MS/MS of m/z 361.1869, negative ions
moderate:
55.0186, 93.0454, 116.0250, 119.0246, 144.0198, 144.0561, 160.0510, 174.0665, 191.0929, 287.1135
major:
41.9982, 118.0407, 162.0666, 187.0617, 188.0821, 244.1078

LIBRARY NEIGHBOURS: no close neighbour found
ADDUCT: [M-H]-
FORMULA: C18H26N4O4
PRECURSOR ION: C18H25N4O4-
GROUPS: amide, carbamate, pyridine
SMILES: CC(C)C(=O)Nc1ncccc1C(=O)NC1CN(C(=O)OC(C)(C)C)C1
NAME: tert-butyl 3-[2-(2-methylpropanamido)pyridine-3-amido]azetidine-1-carboxylate
INSTRUMENT: Orbitrap ID-X, MSn scans merged into one pseudo-MS2
COLLISION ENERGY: stepped or merged NCE 20/30/40/60
